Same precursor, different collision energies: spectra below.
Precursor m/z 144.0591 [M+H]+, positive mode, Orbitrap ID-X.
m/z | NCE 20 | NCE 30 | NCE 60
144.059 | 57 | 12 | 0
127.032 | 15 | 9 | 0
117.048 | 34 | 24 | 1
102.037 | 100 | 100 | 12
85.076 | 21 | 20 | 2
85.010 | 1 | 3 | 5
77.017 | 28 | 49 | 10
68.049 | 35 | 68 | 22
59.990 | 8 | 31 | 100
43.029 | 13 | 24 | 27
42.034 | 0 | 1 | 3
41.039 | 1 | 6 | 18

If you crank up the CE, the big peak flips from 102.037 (C4H8NS+) to 59.990 (CH2NS+).
formula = C5H9N3S
class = Organosulfur compounds > Isothioureas
name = Kevetrin
smiles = C(=N)(N)SCCCC#N
